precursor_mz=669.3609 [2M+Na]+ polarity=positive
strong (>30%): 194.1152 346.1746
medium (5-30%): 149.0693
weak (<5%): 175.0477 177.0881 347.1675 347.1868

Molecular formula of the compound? C16H25N3O4. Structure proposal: CC1(C)C(C(=O)O)CC1C(C)NC(=O)Nc1cc(C(C)C)on1. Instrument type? Bruker timsTOF Pro 2. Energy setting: 60 eV. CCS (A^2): 269.3.
